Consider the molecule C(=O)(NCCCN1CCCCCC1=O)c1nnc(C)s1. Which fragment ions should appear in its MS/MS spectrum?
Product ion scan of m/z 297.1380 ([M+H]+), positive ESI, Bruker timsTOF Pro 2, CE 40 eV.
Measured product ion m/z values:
98.0973 (88), 101.0176 (16), 101.0718 (6), 113.0717 (10), 126.0923 (80), 126.9970 (9), 153.1396 (6), 154.1238 (100), 156.0238 (23), 179.1187 (11), 184.0544 (8), 197.1286 (13)
CCS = 168.8
